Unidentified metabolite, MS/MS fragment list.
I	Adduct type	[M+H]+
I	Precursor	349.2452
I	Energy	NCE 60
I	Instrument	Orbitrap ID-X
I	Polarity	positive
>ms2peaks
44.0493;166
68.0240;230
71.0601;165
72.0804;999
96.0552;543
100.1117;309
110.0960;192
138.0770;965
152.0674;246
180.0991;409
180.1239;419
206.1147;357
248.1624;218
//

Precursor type [M+H]+; M(neutral) = 349.2452 - 1.0073 = 348.2379 Da.
5 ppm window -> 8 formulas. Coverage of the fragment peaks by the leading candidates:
C16H36N4S2 -0.6 ppm, 54%
C21H30F2N2 +0.6 ppm, 35%
C15H32N4O5 +1.9 ppm, 40%
C16H28N8O -2.0 ppm, 85%
C18H31F3N2O -2.7 ppm, 54%
Evidence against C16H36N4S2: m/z 138.0770 is matched only by C5H8N5+ from C16H28N8O.
Most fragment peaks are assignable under C16H28N8O, so it is kept (-2.0 ppm, RDBE 7).
The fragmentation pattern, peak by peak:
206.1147 C8H12N7+, loss of C8H17NO
180.1239 C8H14N5+, loss of C8H15N3O
180.0991 C6H10N7+, loss of C10H19NO
138.0770 C5H8N5+, loss of C11H21N3O
72.0804 C4H10N+, loss of C12H19N7O
Which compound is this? 2-{cyano[4-(ethylamino)-6-(isopropylamino)-1,3,5-triazin-2-yl]amino}-N,N-diethylpropanamide, C16H28N8O, SMILES CCNc1nc(NC(C)C)nc(N(C#N)C(C)C(=O)N(CC)CC)n1.
Stereochemistry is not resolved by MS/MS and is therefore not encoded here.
